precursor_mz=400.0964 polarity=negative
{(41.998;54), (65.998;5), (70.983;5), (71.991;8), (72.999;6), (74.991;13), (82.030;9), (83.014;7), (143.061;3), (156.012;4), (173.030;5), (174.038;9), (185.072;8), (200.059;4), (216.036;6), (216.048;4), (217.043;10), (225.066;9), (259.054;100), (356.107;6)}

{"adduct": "[M-H]-", "neutral_mass": "401.1045", "formula": "C19H19N3O5S", "fragments": "259.054 C13H11N2O2S-, 82.030 C4H4NO-, 41.998 CNO-", "diagnostic_ions": "41.998 = cyanate", "class": "Organic acids and derivatives > Carboxylic acids and derivatives > Amino acids, peptides, and analogues", "smiles": "Cc1onc(-c2ccccc2)c1C(=O)NC1C(=O)N2C1SC(C)(C)C2C(=O)O", "name": "oxacillin", "instrument": "Orbitrap ID-X, MSn scans merged into one pseudo-MS2", "collision_energy": "stepped or merged NCE 15/20/40/60"}
